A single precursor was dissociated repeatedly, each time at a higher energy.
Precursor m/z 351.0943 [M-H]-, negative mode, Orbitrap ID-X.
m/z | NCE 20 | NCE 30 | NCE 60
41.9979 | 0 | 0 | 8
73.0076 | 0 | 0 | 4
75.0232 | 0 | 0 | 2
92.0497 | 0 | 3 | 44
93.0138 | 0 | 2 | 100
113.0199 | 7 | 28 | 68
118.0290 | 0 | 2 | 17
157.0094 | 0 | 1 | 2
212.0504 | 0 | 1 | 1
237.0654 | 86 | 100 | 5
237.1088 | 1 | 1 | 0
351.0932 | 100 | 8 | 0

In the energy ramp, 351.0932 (C20H13F2N2O2-) starts as the base peak and 93.0138 (C6H2F-) ends as it.
Formula	C20H14F2N2O2
Smiles	c1cc(F)cc(C(=O)Nc2ccc(C(=O)Nc3ccccc3)cc2)c1F
